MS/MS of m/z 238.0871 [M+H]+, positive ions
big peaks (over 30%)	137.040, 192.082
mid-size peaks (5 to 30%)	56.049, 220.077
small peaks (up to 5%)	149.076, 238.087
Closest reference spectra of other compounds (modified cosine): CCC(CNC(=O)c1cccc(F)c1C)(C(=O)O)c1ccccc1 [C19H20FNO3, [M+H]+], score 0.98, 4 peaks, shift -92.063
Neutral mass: 237.0801
Which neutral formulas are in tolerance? C9H17Cl2N3 (-0.5 ppm), C12H12FNO3 (-1.3 ppm), C7H13ClFN5O (+2.4 ppm), C6H13FN5O2P (+3.1 ppm); 8 CHNOPSFCl formulas within 5 ppm
What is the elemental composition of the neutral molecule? C12H12FNO3
SMILES: Cc1ccc(F)c(C(=O)NC2(C(=O)O)CC2)c1
Instrument: Orbitrap ID-X
Collision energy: 20% (normalized)
